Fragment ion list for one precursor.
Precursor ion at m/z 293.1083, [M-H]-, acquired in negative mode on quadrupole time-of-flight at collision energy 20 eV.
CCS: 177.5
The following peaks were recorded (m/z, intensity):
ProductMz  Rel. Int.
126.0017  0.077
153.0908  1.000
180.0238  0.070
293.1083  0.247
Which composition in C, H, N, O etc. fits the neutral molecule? C13H18N4O2S
Structural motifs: amide, thiophene
Any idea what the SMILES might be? CC(C)(C)Cc1nnc(NCc2cc(C(N)=O)cs2)o1
